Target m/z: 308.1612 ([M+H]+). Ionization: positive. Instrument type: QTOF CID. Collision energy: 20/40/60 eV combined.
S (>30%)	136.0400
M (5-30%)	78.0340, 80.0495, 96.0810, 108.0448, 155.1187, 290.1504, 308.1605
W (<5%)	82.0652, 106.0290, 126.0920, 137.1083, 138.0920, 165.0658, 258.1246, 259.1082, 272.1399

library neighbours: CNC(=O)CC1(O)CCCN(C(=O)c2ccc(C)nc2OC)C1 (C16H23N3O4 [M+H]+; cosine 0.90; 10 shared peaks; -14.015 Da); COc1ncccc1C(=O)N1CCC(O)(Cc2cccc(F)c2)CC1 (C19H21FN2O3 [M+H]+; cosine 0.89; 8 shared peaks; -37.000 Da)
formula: C15H21N3O4
fragments: 290.1504 C15H20N3O3+, 155.1187 C8H15N2O+, 136.0400 C7H6NO2+, 80.0495 C5H6N+, 78.0340 C5H4N+
smiles: CNC(=O)CC1(O)CCCN(C(=O)c2cccnc2OC)C1
